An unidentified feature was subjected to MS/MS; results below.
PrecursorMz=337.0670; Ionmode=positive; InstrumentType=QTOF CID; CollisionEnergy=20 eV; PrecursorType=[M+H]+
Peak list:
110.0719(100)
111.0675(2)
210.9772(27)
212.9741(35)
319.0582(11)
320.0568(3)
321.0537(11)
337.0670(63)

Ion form [M+H]+; neutral M computed as 337.0670 - 1.0073 = 336.0597.
Allowing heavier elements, C14H17BrN4O fits at +3.4 ppm (RDBE 8).
Interpreting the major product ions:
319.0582 C14H16BrN4+, loss of water (H2O)
210.9772 C9H8BrO+, loss of C5H10N4
110.0719 C5H8N3+, loss of C9H10BrNO
Portions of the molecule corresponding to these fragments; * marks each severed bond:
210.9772 *C(=O)c1cc(C)cc(C)c1Br
110.0719 *CCc1nncn1C
It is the C14H17BrN4O compound drawn as Cc1cc(C)c(Br)c(C(=O)NCCc2nncn2C)c1.
